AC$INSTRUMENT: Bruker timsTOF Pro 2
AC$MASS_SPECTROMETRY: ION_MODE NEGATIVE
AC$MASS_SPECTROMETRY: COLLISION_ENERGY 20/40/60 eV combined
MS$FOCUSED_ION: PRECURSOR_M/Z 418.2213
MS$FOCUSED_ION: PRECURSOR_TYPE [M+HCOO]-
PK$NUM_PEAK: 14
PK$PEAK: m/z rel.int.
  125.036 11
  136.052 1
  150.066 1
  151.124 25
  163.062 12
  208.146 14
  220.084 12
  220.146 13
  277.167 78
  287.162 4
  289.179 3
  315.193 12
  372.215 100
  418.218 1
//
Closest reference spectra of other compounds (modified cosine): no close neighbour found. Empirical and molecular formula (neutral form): C18H27N7O2. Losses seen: CH2O2 (formic acid from the adduct) to 372.215. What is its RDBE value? 9. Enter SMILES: CCC(CC)n1nc(C(=O)N2Cc3nnc(C)n3CC2C(=O)NC)cc1C.
